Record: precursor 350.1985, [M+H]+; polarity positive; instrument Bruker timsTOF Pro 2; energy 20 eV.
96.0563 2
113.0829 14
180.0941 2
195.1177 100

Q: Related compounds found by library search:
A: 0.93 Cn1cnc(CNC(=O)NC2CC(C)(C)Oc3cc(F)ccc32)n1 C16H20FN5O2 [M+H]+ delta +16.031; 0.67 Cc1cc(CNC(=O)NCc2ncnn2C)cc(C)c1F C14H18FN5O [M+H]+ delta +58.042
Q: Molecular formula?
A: C20H23N5O
Q: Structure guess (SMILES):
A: Cc1n[nH]c(CNC(=O)NC(c2ccccc2C)c2ccccc2C)n1
